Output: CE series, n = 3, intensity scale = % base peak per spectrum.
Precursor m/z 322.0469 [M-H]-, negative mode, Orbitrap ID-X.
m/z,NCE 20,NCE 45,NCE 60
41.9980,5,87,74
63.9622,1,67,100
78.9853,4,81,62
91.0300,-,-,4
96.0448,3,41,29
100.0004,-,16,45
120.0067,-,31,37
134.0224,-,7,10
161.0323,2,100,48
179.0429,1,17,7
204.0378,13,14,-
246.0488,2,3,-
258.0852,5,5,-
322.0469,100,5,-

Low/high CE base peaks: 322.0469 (C11H11F3N3O3S-) / 63.9622 (O2S-).
MS2 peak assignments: 96.0448 C5H6NO-; 78.9853 CH3O2S-; 63.9622 O2S-; 41.9980 CNO-
Formula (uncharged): C11H12F3N3O3S
2D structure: Cc1nc(C(=O)NC2CCS(=O)(=O)C2)cc(C(F)(F)F)n1
